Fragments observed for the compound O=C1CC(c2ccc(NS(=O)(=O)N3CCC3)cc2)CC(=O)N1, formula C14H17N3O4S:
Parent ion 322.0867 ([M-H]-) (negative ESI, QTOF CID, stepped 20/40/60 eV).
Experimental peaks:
strong (>30%): 117.059 202.075 322.087
medium (5-30%): 118.066 160.064 201.067
Collision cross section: 178.0
